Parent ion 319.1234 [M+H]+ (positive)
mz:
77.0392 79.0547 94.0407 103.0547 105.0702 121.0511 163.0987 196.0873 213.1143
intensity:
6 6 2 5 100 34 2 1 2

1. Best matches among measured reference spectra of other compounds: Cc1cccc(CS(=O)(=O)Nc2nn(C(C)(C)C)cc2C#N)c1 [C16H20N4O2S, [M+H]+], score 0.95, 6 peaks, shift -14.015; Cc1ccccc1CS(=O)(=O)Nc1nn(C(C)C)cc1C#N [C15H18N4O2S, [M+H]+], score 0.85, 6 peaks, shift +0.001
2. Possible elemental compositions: C10H13F3N8O (-1.0 ppm), C15H18N4O2S (+3.4 ppm), C11H24ClFN2O3S (-6.0 ppm); 57 CHNOPSFCl formulas within 10 ppm
3. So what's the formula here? C15H18N4O2S
4. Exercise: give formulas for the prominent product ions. 105.0702 C8H9+; 103.0547 C8H7+; 79.0547 C6H7+; 77.0392 C6H5+
5. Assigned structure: Cc1cccc(CS(=O)(=O)Nc2nn(C(C)C)cc2C#N)c1
6. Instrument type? Bruker timsTOF Pro 2
7. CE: 40 eV
8. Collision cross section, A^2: 168.1
